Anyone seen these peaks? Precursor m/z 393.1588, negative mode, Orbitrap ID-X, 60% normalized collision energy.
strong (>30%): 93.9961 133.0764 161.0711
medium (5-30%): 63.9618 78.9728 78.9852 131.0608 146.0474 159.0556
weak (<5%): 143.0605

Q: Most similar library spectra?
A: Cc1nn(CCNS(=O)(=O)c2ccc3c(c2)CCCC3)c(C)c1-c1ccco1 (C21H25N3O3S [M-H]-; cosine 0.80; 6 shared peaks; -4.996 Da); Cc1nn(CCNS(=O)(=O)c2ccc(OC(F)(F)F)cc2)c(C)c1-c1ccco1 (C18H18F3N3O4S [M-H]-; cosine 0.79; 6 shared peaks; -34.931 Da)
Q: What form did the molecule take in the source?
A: [M-H]-
Q: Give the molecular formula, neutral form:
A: C18H26N4O4S
Q: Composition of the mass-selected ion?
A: C18H25N4O4S-
Q: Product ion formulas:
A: 161.0711 C9H9N2O-, 146.0474 C8H6N2O-, 133.0764 C8H9N2-, 131.0608 C8H7N2-, 93.9961 CH4NO2S-, 78.9852 CH3O2S-, 78.9728 HNO2S-, 63.9618 O2S-
Q: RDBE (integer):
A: 8
Q: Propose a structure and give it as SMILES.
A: Cc1nn(CCNC(=O)C2CCN(S(C)(=O)=O)CC2)c(C)c1-c1ccco1
